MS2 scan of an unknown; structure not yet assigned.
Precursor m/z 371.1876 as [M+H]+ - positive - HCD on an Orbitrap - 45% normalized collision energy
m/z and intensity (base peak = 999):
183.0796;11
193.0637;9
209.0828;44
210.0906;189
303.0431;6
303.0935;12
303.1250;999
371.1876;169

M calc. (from [M+H]+): 371.1876 - 1.0073 = 370.1803 Da
Taking C23H22N4O from the 33 candidates at 5 ppm (+2.6 ppm error, RDBE 15).
Interpretation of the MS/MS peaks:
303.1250 C18H15N4O+, loss of C5H8
209.0828 C12H9N4+, loss of C11H14O
What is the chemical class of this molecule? Benzene and substituted derivatives / Diphenylethers
Best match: Nc1ncnc2c1c(-c1ccc(Oc3ccccc3)cc1)cn2C1CCCC1 [C23H22N4O]
